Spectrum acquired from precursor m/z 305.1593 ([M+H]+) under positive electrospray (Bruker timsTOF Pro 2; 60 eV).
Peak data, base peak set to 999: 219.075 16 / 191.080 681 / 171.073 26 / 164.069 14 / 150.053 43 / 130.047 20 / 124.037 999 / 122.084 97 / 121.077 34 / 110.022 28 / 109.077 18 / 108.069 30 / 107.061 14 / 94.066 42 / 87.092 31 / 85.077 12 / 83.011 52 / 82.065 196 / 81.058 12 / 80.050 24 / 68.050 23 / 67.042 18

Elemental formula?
C13H19F3N4O
SMILES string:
C(C(=O)N1CCNCC1)c1c(C)nn(CC(F)(F)F)c1C
